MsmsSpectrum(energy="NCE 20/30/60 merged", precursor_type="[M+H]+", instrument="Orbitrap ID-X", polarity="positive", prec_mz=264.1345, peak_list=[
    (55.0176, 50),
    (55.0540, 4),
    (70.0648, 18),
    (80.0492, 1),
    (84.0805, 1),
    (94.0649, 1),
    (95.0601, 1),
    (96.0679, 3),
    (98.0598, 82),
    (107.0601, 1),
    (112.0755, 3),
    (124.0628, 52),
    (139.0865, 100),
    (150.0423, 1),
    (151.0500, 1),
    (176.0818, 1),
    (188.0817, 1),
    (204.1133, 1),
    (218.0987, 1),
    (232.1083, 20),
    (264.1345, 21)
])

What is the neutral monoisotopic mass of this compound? 263.1270. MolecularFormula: C13H17N3O3. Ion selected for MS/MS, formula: C13H18N3O3+. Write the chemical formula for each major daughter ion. 232.1083 C12H14N3O2+, 139.0865 C7H11N2O+, 124.0628 C6H8N2O+, 98.0598 C5H8NO+, 55.0176 C3H3O+. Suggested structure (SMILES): COc1ncc(C)cc1NC(=O)C1CCCC(=O)N1. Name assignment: (2R)-N-(2-methoxy-5-methylpyridin-3-yl)-6-oxopiperidine-2-carboxamide.
